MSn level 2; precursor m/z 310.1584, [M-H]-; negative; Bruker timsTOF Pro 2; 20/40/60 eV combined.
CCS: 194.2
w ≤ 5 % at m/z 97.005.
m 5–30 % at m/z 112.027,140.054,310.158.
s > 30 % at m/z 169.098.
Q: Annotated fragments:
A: 169.098 C8H13N2O2-; 140.054 C7H10NS-; 112.027 C4H4N2O2-
Q: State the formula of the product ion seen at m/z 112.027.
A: C4H4N2O2-
Q: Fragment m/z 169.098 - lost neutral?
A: C7H11NS
Q: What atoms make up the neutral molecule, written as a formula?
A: C15H25N3O2S
Q: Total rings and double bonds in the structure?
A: 5
Q: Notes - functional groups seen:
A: amide, thiazole
Q: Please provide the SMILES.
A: CNC(=O)C(CC(C)C)NC(=O)c1cnc(C(C)(C)C)s1
